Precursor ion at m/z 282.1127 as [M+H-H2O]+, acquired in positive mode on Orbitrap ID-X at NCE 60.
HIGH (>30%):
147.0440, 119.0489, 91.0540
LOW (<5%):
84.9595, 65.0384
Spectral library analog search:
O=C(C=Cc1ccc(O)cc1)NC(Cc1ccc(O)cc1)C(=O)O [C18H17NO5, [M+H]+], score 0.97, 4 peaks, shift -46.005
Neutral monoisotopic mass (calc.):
299.1158
Candidate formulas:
C9H19ClFN5O3 (-0.2 ppm), C17H17NO4 (+0.8 ppm), C12H20F3NO2S (-2.3 ppm), C12H18ClN5O2 (+3.6 ppm); 14 CHNOPSFCl formulas within 5 ppm
Candidate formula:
C17H17NO4
What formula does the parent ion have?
C17H16NO3+
Which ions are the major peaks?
147.0440 C9H7O2+; 119.0489 C8H7O+; 91.0540 C7H7+
What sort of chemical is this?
Hydroxycinnamic acids and derivatives
Write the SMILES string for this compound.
O=C(C=Cc1ccc(O)cc1)NCC(O)c1ccc(O)cc1
Name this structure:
N-trans-p-Coumaroyloctopamine
